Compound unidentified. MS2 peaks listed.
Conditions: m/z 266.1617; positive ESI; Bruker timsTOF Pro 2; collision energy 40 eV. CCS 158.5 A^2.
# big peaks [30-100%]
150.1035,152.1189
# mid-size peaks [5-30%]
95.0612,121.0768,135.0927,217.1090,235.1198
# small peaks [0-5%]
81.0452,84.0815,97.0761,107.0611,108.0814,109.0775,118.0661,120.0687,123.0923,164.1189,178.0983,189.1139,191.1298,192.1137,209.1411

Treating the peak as [M+H]+ leaves a neutral of 266.1617 - 1.0073 = 265.1544 Da.
For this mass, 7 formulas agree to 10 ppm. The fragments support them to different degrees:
C12H19N5O2 +2.1 ppm, 97%
C12H27NOS2 +3.8 ppm, 9%
C7H20ClN9 +5.3 ppm, 9%
The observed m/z 152.1189 matches C8H14N3+, which is contained in C12H19N5O2 and absent from C7H20ClN9.
Looks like C12H19N5O2 is the answer: fragments fit, +2.1 ppm, RDBE 6.
Formulas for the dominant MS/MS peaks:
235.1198 C11H15N4O2+, loss of methylamine (CH5N)
152.1189 C8H14N3+, loss of C4H6N2O2
150.1035 C8H12N3+, loss of C4H8N2O2
135.0927 C8H11N2+, loss of C4H9N3O2
121.0768 C7H9N2+, loss of C5H11N3O2
Final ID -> CNC(=O)NCC(=O)N1CCC(c2cnc[nH]2)CC1 | C12H19N5O2
Some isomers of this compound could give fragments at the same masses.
